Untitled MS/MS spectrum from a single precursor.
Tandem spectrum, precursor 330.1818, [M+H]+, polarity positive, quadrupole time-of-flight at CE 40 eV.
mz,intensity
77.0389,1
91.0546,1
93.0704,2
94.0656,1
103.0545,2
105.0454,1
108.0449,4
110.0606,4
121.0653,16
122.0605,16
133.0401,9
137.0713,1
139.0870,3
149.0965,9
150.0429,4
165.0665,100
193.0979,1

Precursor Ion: C18H24N3O3+
Formula: C18H23N3O3
Smiles: c1cc(CNC(=O)NC(C)c2cccc(OCC)c2)cnc1OC
Name: 3-[1-(3-ethoxyphenyl)ethyl]-1-[(6-methoxypyridin-3-yl)methyl]urea
